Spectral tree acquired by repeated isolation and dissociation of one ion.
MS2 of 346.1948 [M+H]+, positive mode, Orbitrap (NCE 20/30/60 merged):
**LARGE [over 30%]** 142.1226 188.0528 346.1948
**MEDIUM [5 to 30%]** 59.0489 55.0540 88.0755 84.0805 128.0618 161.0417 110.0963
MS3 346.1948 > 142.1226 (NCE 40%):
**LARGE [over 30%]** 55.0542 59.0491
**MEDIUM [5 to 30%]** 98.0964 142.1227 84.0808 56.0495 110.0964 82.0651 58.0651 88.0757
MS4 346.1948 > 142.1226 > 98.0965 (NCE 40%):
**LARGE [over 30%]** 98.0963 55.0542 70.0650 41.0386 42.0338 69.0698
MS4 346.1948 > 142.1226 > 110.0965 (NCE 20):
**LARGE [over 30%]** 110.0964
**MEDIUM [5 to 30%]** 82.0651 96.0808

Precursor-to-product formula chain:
C19H28N3OS+ -(C11H12N2S)-> C8H16NO+ -(C2H4O)-> C6H12N+
C19H28N3OS+ -(C11H12N2S)-> C8H16NO+ -(CH4O)-> C7H12N+
FORMULA: C19H27N3OS
NAME: 1-(2-methoxyethyl)-N-{[4-(4-methyl-1,3-thiazol-5-yl)phenyl]methyl}piperidin-4-amine
SMILES: COCCN1CCC(NCc2ccc(-c3scnc3C)cc2)CC1
